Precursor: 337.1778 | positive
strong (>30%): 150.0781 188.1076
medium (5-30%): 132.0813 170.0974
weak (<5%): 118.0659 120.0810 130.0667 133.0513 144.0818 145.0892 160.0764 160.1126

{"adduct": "[M+H]+", "neutral_mass": "336.1699", "formula": "C18H20N6O", "precursor_ion": "C18H21N6O+", "fragments": "188.1076 C12H14NO+, 170.0974 C12H12N+, 150.0781 C6H8N5+", "smiles": "CC(Nc1ncnc2c1cnn2C)c1cccc(N2CCCC2=O)c1", "instrument": "Bruker timsTOF Pro 2", "collision_energy": "40 eV", "ccs": "179.6"}
